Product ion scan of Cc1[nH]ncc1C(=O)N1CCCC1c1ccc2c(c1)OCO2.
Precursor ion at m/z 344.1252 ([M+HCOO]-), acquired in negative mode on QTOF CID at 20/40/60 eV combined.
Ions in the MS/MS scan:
- moderate (5-30%): 83.026,93.035 [C6H5O-],202.087 [C12H12NO2-],344.126
- major (30-100%): 286.120 [C15H16N3O3-]
